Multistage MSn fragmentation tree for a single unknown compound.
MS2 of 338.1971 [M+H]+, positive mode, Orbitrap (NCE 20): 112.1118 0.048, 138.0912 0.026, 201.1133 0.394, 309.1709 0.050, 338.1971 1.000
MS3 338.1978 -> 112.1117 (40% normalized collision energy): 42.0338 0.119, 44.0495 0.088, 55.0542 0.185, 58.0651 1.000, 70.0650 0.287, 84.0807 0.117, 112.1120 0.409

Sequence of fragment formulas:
C19H24N5O+ -(C12H10N4O)-> C7H14N+
{"formula": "C19H23N5O", "smiles": "O=C(C1CC12CCNCC2)N1CCn2c(nnc2-c2ccccc2)C1"}
